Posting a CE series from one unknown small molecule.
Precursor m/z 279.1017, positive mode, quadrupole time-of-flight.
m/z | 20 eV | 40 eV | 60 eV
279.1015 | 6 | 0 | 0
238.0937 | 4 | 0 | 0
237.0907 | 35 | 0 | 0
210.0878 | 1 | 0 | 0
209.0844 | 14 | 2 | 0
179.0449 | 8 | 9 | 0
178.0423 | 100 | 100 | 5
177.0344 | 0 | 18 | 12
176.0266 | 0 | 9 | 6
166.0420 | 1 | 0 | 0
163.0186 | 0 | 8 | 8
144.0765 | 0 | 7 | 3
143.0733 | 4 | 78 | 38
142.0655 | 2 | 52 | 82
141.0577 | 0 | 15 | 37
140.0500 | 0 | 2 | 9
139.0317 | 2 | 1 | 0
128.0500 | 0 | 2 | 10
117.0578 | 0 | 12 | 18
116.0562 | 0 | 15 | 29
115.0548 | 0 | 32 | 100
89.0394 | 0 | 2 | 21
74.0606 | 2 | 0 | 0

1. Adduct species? [M+H]+
2. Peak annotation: 237.0907 C11H14ClN4+, 89.0394 C7H5+
3. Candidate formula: C13H15ClN4O
4. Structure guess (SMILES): CC(=O)N(C)Cc1cn(-c2ccc(Cl)cc2C)nn1
